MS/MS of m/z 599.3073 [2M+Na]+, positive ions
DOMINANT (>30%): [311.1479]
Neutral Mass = 288.1586
Formula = C15H20N4O2
Instrument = Bruker timsTOF Pro 2
Collision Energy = 20/40/60 eV combined
Ccs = 249.3
